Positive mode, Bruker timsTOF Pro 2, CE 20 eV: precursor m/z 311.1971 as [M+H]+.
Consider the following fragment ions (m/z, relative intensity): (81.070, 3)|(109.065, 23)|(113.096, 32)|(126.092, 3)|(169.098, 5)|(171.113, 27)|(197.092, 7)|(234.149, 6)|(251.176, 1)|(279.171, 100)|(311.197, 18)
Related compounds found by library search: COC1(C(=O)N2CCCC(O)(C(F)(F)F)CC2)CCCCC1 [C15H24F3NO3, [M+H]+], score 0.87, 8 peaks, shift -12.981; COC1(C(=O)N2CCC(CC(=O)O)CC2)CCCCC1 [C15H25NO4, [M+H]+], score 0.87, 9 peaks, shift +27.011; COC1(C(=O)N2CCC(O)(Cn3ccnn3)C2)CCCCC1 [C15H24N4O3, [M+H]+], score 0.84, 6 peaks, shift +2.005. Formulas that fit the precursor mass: C16H26N2O4 (+1.8 ppm), C19H25F3 (-3.3 ppm), C15H31ClO4 (-4.1 ppm), C16H26F4O (-6.9 ppm), C16H29ClF2O (+7.5 ppm); 22 CHNOPSFCl formulas within 10 ppm. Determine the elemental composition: C16H26N2O4. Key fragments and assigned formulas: 279.171 C15H23N2O3+, 234.149 C14H20NO2+, 197.092 C9H13N2O3+, 171.113 C8H15N2O2+, 169.098 C8H13N2O2+, 113.096 C7H13O+, 109.065 C7H9O+, 81.070 C6H9+. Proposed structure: COC1(C(=O)N2CC3COCCC3(C(N)=O)C2)CCCCC1.
